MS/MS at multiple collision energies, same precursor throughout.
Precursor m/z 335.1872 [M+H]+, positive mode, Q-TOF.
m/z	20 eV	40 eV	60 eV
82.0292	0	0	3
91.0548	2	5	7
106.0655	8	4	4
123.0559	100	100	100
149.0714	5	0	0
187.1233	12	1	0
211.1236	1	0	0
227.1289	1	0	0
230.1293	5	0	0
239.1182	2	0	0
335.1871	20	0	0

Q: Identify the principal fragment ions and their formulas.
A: 123.0559 C6H7N2O+
Q: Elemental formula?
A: C20H22N4O
Q: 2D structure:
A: Cc1c(C(=O)N(Cc2ccccc2)C(C)c2ccccn2)cnn1C
